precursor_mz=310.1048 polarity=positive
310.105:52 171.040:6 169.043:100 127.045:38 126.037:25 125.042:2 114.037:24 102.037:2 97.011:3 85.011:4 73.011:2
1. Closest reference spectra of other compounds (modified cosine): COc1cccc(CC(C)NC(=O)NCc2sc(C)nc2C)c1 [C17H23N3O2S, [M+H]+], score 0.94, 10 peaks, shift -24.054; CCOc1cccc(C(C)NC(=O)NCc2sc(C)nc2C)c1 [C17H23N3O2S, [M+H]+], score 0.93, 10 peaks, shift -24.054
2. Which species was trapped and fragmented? [M+H]+
3. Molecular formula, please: C14H19N3OS2
4. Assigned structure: Cc1nc(C)c(CNC(=O)NC(C)Cc2ccsc2)s1
5. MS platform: Bruker timsTOF Pro 2
6. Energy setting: stepped 20/40/60 eV
7. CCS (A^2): 169.3
